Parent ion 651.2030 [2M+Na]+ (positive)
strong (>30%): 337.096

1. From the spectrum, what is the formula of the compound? C17H15FN2O3
2. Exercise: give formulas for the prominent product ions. 337.096 C17H15FN2NaO3+
3. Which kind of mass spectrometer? Bruker timsTOF Pro 2
4. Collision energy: 60 eV
5. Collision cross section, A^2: 250.8
